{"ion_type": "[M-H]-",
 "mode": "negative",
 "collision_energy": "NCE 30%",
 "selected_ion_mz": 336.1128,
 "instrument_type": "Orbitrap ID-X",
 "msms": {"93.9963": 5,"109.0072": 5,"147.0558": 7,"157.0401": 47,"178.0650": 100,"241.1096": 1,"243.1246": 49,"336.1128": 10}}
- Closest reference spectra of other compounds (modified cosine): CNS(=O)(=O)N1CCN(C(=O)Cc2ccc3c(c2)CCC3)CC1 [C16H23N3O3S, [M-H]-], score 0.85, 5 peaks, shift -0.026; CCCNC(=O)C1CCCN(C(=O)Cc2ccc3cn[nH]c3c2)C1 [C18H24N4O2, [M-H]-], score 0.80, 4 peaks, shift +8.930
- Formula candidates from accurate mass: C13H23NO7S (+1.6 ppm), C14H19N5O3S (-2.3 ppm), C12H13F2N9O (-3.1 ppm), C22H15N3O (-4.3 ppm), C11H21Cl2N7O (+4.8 ppm); 30 CHNOPSFCl formulas within 5 ppm
- Which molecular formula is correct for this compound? C14H19N5O3S
- Precursor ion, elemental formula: C14H18N5O3S-
- Report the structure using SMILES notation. CNS(=O)(=O)N1CCN(C(=O)Cc2c[nH]c3ncccc23)CC1
